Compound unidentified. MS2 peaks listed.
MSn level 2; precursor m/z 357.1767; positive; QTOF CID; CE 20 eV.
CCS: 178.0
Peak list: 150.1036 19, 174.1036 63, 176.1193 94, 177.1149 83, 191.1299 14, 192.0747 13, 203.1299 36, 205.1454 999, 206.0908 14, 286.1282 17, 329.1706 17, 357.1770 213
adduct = [M+H]+
formula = C14H19F3N8
name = N,N-dimethyl-6-(1-{[1-(2,2,2-trifluoroethyl)-1H-1,2,3,4-tetrazol-5-yl]methyl}pyrrolidin-2-yl)pyridazin-3-amine
smiles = CN(C)c1ccc(C2CCCN2Cc2nnnn2CC(F)(F)F)nn1
